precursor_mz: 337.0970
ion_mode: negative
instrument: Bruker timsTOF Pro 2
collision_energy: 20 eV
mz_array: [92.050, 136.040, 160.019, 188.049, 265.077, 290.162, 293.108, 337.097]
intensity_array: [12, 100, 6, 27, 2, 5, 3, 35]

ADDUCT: [M-H]-
NEUTRAL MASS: 338.1049
FORMULA: C14H18N4O4S
SMILES: CCn1cc(S(=O)(=O)NCCc2cccc(C(=O)O)n2)nc1C
NAME: 6-[2-(1-ethyl-2-methyl-1H-imidazole-4-sulfonamido)ethyl]pyridine-2-carboxylic acid
